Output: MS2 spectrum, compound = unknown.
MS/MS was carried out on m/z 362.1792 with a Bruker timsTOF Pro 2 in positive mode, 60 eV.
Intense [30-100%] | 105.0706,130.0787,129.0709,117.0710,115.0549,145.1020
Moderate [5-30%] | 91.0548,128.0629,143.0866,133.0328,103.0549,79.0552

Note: [M+H]+ assumed; M = 362.1792 - 1.0073 = 361.1719 Da.
Formula: C20H27NO3S, +2.1 ppm, RDBE 8 (one of 54 candidates at 10 ppm).
Diagnostic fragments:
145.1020 C11H13+, loss of C9H15NO3S
130.0787 C10H10+, loss of C10H18NO3S
129.0709 C10H9+, loss of C10H19NO3S
117.0710 C9H9+, loss of C11H19NO3S
115.0549 C9H7+, loss of C11H21NO3S
105.0706 C8H9+, loss of C12H19NO3S
91.0548 C7H7+, loss of C13H21NO3S; benzyl/tropylium
These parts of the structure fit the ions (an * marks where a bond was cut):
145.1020 *C1CC(c2ccccc2C)C1
130.0787 *c1ccccc1C1CC(*)C1
129.0709 *c1ccccc1C1CC(*)C1
105.0706 *C(*)c1ccccc1C
Name: N-cyclopropyl-2-(1,1-dioxo-1lambda6-thiolan-3-yl)-N-[3-(2-methylphenyl)cyclobutyl]acetamide; Formula: C20H27NO3S; SMILES: Cc1ccccc1C1CC(N(C(=O)CC2CCS(=O)(=O)C2)C2CC2)C1
